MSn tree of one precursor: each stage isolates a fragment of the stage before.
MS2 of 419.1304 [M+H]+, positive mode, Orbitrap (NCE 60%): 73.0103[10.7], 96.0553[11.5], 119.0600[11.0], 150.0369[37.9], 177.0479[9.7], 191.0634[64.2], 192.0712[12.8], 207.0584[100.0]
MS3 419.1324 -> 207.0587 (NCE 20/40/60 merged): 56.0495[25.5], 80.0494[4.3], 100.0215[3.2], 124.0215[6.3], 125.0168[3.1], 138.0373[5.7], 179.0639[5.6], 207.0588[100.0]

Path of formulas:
C18H23N6O2S2+ -(C8H12N4OS)-> C10H11N2OS+
1. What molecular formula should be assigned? C18H22N6O2S2
2. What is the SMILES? Cc1csc(-c2cc(S(=O)(=O)N3CCN(c4ncccn4)CC3)c(C)n2C)n1
3. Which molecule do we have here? 2-(4-{[1,2-dimethyl-5-(4-methyl-1,3-thiazol-2-yl)-1H-pyrrol-3-yl]sulfonyl}piperazin-1-yl)pyrimidine
